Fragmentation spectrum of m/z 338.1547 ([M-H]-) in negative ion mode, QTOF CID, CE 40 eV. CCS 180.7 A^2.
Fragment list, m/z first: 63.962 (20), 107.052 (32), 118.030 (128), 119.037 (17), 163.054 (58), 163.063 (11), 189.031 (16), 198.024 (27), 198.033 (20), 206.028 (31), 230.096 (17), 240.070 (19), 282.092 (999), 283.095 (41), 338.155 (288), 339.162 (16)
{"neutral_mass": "339.1617", "precursor_ion": "C16H24N3O3S-", "fragments": "282.092 C12H16N3O3S-; 206.028 C10H8NO2S-; 163.054 C5H11N2O2S-; 107.052 C7H7O-", "formula": "C16H25N3O3S", "rdbe": "6", "groups": "methoxy; tertiary amine; sulfonamide; benzene ring; piperazine", "smiles": "COc1ccc(C(NS(=O)(=O)N2CCN(C)CC2)C2CC2)cc1", "name": "N-[cyclopropyl(4-methoxyphenyl)methyl]-4-methylpiperazine-1-sulfonamide"}
